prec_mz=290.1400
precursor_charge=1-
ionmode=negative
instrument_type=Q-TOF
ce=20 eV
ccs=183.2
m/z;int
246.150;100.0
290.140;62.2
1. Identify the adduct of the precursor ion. [M-H]-
2. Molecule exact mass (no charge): 291.1471
3. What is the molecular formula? C16H21NO4
4. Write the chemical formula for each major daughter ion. 246.150 C15H20NO2-
5. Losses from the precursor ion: CO2 (carbon dioxide) to 246.150
6. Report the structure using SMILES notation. COC1C(C)C(NC(=O)c2cccc(C(=O)O)c2)C1(C)C
